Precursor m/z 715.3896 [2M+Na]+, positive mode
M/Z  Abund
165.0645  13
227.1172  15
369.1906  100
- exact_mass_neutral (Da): 346.2005
- Give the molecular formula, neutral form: C18H26N4O3
- Major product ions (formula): 369.1906 C18H26N4NaO3+, 165.0645 C6H10N2NaO2+
- Resolved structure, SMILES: CC(NC(=O)N1CCC(C(=O)Nc2ccccc2)CC1)C(=O)N(C)C
- Which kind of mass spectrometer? Bruker timsTOF Pro 2
- CE: 60 eV
- Collision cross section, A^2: 254.7
